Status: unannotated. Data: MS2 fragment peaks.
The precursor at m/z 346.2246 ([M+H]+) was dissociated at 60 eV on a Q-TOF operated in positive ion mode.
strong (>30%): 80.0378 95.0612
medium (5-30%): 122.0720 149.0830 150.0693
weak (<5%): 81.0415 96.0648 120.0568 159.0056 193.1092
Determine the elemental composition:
C18H27N5O2
Annotation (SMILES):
C1CCCCC1CC1C(=O)NCCN1C(=O)c1cnc(N(C)C)cn1
